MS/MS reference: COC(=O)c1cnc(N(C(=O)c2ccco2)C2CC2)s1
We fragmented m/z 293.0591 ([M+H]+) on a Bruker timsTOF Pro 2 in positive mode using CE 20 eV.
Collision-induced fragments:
dominant (>30%)	95.0132
intermediate (5-30%)	134.0605	225.0340	293.0600
minor (<5%)	167.0277	185.0012
Ion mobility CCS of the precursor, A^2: 159.5
